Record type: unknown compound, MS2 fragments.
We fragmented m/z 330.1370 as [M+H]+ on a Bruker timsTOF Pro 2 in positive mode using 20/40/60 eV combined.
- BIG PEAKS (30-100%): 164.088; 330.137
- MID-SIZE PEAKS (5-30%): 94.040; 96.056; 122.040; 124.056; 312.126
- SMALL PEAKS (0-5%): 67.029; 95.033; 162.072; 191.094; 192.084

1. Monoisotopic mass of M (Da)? 329.1288
2. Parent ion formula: C16H17FN5O2+
3. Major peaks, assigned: 312.126 C16H15FN5O+, 192.084 C11H11FNO+, 164.088 C10H11FN+, 124.056 C7H7FN+, 122.040 C7H5FN+, 96.056 C4H6N3+, 94.040 C4H4N3+
4. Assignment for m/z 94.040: C4H4N3+
5. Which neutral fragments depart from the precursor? H2O (water) to 312.126
6. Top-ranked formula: C16H16FN5O2
7. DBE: 11
8. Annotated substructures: amide, lactam, aniline nitrogen, benzene ring, aryl fluoride
9. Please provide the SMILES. N(C(=O)c1nccnc1N)C1CCCN(c2ccccc2F)C1=O
